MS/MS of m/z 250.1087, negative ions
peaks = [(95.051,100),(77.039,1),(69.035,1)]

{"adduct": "[M-H]-", "formula": "C13H17NO4", "fragments": "95.051 C6H7O-", "smiles": "CCc1ccc(C(=O)N2CCCC(C(=O)O)C2)o1", "instrument": "Bruker timsTOF Pro 2", "collision_energy": "40 eV", "ccs": "164.2"}
